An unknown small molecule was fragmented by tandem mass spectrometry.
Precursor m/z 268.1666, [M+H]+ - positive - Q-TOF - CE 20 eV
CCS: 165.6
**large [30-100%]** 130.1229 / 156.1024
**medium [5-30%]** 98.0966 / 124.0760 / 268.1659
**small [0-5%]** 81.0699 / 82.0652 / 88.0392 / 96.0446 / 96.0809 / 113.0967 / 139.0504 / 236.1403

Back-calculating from [M+H]+, 268.1666 - 1.0073 yields a neutral mass of 267.1593 Da.
11 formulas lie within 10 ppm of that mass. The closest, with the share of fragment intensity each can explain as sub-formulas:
C10H22FN3O4 -0.4 ppm, 35%
C11H26NO4P -2.3 ppm, 34%
C13H21N3O3 +3.9 ppm, 100%
C7H22N7O2P +7.7 ppm, 38%
C8H19F2N7O -9.7 ppm, 36%
The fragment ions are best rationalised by C13H21N3O3 (delta +3.9 ppm, RDBE 5).
Fragment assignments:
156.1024 C8H14NO2+, loss of C5H8N2O
130.1229 C7H16NO+, loss of C6H6N2O2
124.0760 C7H10NO+, loss of C6H12N2O2
98.0966 C6H12N+, loss of C7H10N2O3
Which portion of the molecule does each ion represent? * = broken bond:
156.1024 *C(=O)N1CCC(COC)CC1
130.1229 *N1CCC(COC)CC1
124.0760 *CC1CCN(C(*)=O)CC1
98.0966 *CC1CCN(*)CC1
Best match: COCC1CCN(C(=O)NCc2cc(C)no2)CC1 [C13H21N3O3]
